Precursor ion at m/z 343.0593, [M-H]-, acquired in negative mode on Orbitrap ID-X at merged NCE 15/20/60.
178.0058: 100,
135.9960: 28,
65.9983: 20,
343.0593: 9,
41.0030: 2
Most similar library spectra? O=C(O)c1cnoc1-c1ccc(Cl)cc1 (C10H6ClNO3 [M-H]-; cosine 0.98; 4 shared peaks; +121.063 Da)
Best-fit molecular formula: C16H13ClN4O3
Assign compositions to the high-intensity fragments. 178.0058 C9H5ClNO-, 65.9983 C3NO-
Compound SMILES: Cn1nc(C(=O)NCc2cc(-c3ccc(Cl)cc3)on2)ccc1=O
